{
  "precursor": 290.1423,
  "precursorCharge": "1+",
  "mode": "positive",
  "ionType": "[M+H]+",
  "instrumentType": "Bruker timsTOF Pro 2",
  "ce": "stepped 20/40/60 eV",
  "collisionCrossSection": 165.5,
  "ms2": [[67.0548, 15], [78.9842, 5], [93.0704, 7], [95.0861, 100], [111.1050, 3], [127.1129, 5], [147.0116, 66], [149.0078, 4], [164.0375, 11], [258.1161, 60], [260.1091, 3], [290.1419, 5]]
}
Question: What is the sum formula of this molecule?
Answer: C13H23NO4S
Question: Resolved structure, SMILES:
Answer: COC1C(C)C(NC(=O)C2(S(C)(=O)=O)CC2)C1(C)C
